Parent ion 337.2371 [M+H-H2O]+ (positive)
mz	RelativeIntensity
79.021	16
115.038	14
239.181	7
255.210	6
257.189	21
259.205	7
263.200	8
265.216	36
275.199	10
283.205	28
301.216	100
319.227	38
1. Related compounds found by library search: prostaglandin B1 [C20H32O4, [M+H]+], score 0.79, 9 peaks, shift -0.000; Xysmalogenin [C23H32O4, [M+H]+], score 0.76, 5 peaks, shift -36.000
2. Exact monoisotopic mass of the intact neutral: 354.2406
3. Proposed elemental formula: C20H34O5
4. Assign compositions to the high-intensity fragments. 319.227 C20H31O3+; 301.216 C20H29O2+; 283.205 C20H27O+; 265.216 C17H29O2+; 257.189 C18H25O+
5. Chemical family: Lipids and lipid-like molecules > Fatty Acyls > Eicosanoids
6. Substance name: (Z)-7-[(1R,3R,5S)-3,5-dihydroxy-2-[(E,3S)-3-hydroxyoct-1-enyl]cyclopentyl]hept-5-enoic acid
7. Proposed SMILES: C1(O)CC(O)C(CC=CCCCC(=O)O)C1C=CC(O)CCCCC
8. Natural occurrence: Larix sibirica, Homo sapiens, Allium sativum and 2 more
9. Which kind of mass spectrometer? Orbitrap ID-X
10. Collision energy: NCE 15%
